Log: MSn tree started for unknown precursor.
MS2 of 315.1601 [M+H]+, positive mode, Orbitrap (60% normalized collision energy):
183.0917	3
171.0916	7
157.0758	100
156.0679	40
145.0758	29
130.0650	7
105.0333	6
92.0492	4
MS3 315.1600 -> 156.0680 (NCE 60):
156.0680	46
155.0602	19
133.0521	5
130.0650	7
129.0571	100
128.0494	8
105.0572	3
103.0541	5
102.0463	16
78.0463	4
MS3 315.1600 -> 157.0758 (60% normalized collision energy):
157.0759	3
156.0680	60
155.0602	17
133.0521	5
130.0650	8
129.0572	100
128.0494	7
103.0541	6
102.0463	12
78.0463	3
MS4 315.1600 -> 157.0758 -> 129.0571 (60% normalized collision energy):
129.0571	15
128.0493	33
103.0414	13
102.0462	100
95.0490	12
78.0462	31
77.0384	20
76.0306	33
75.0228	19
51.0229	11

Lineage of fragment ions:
C20H19N4+ -(C10H11N2)-> C10H8N2+
C20H19N4+ -(C10H10N2)-> C10H9N2+ -(CH2N)-> C9H7N+
- Anyone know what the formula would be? C20H18N4
- Give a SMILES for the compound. Cc1nc2ccccc2n1C1CN(c2ccnc3ccccc23)C1
